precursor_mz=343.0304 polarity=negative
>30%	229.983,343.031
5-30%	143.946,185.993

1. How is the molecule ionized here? [M-H]-
2. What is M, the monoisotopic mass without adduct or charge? 344.0372
3. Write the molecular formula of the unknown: C13H17BrN2O4
4. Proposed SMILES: CC(C)n1cc(Br)cc1C(=O)N1CCOCC1C(=O)O
5. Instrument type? Bruker timsTOF Pro 2
6. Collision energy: 20 eV
7. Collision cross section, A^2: 170.2
